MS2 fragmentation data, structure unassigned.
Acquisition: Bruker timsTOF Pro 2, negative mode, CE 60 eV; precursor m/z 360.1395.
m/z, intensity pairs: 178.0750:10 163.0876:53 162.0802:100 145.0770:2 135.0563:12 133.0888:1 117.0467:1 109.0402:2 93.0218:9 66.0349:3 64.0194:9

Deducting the [M-H]- adduct from the precursor gives 360.1395 + 1.0073 = 361.1468 Da.
Against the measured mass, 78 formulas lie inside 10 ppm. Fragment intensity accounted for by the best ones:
C11H23N9OS2 +0.2 ppm, 100%
C16H17F2N7O +1.4 ppm, 100%
C18H23N3O3S +2.1 ppm, 100%
C14H23N3O8 -4.8 ppm, 100%
On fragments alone C18H23N3O3S and C14H23N3O8 are a draw. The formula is C18H23N3O3S (+2.1 ppm, RDBE 9).
Peak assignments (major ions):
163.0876 C9H11N2O-, loss of C9H11NO2S
162.0802 C9H10N2O-, loss of C9H12NO2S
135.0563 C7H7N2O-, loss of C11H15NO2S
93.0218 C5H3NO-, loss of C13H19N2O2S
64.0194 C4H2N-, loss of C14H20N2O3S
Substructures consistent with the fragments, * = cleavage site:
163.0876 *c1c[nH]c(C(=O)N2CCCC2)c1
162.0802 *c1c[nH]c(C(=O)N2CCCC2)c1
93.0218 *C(=O)c1cc(*)c[nH]1
64.0194 *c1c[nH]c(*)c1
Identification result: N-[4-(propan-2-yl)phenyl]-5-(pyrrolidine-1-carbonyl)-1H-pyrrole-3-sulfonamide (C18H23N3O3S) with SMILES CC(C)c1ccc(NS(=O)(=O)c2c[nH]c(C(=O)N3CCCC3)c2)cc1.
